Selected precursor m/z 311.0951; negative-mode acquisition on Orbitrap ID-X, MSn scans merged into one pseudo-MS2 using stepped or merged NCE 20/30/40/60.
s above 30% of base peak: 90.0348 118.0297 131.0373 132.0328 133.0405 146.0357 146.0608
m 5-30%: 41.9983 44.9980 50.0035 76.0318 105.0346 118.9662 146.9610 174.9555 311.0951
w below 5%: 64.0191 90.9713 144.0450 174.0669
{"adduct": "[M-H]-", "formula": "C16H13FN4O2", "groups": "amide; benzene ring; aryl fluoride", "smiles": "c1(F)ccc(NC(=O)C(C)n2nnc3ccccc3c2=O)cc1"}
